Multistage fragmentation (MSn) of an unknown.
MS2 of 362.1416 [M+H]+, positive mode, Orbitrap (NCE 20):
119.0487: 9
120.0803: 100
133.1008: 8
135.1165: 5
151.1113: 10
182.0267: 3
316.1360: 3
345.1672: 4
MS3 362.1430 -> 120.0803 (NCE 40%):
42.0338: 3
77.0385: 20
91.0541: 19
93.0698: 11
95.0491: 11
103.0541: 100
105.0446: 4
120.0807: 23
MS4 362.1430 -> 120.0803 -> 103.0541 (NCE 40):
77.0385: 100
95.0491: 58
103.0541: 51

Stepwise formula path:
C19H24NO4S+ -(C11H14O4S)-> C8H10N+ -(H3N)-> C8H7+
Assigned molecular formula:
C19H23NO4S
Proposed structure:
Cc1cc(C)c(C)c(S(=O)(=O)NC(Cc2ccccc2)C(=O)O)c1C
Compound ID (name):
((2,3,5,6-tetramethylphenyl)sulfonyl)phenylalanine
